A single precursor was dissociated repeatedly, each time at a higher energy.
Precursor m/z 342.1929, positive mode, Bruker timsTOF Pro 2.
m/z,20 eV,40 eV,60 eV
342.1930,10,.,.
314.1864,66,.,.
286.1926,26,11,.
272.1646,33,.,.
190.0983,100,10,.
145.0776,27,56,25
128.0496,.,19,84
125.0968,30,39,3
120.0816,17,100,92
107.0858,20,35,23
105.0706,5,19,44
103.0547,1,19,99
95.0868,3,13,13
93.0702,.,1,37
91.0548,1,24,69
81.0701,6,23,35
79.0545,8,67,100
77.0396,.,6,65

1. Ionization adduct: [M+H]+
2. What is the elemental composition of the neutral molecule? C18H23N5O2
3. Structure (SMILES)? C1CC2C(NC(=O)C(Cc3ccccc3)n3cnnn3)CCCC2O1
